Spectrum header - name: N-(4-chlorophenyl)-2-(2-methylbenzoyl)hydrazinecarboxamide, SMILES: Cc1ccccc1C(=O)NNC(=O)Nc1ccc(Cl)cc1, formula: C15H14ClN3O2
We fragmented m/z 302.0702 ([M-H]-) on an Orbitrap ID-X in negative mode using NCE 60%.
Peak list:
high at m/z 57.0088 [CHN2O-] 149.0711.
mid at m/z 41.9980 [CNO-].
